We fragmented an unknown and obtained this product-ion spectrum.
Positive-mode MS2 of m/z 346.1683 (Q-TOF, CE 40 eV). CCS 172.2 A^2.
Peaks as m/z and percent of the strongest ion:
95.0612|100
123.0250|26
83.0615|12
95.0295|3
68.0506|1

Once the [M+H]+ adduct is accounted for, M = 346.1683 - 1.0073 = 345.1610 Da.
Elemental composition C17H20FN5O2 (+2.7 ppm, RDBE 10), picked from 49 formulas within 10 ppm.
Peak-by-peak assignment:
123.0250 C7H4FO+, loss of C10H17N5O
83.0615 C4H7N2+, loss of C13H14FN3O2
Fragment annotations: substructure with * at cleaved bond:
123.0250 *C(=O)c1cccc(F)c1
83.0615 *c1cn[nH]c1C
Conclusion: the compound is Cc1[nH]ncc1CNC(=O)N1CCN(C(=O)c2cccc(F)c2)CC1, formula C17H20FN5O2.
